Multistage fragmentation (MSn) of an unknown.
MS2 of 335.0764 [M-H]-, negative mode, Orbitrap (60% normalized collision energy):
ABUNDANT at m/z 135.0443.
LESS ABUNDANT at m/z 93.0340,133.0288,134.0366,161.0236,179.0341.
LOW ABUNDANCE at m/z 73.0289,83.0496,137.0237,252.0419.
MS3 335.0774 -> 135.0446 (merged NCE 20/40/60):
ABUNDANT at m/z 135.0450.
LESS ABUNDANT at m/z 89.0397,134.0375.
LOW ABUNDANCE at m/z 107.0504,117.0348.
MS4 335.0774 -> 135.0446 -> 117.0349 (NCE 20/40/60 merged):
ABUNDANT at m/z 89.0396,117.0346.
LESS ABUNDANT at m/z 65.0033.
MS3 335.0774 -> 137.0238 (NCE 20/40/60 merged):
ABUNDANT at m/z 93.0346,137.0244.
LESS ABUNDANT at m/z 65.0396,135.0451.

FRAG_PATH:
C16H15O8- -(C8H8O6)-> C8H7O2- -(H2O)-> C8H5O-
C16H15O8- -(C9H10O5)-> C7H5O3-
Formula	C16H16O8
Class	Cinnamic acids and derivatives
Name	5-O-Caffeoylshikimic acid
Smiles	O=C(C=Cc1ccc(O)c(O)c1)OC1CC(C(=O)O)=CC(O)C1O
